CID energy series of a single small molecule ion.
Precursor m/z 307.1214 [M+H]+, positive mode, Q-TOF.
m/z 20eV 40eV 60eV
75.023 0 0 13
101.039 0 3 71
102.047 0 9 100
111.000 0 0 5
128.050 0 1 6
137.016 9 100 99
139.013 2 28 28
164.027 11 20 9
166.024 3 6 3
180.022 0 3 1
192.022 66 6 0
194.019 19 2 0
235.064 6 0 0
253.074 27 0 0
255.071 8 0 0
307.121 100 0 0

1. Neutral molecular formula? C16H19ClN2O2
2. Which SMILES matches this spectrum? OCCN(Cc1coc(-c2cccc(Cl)c2)n1)CC1CC1
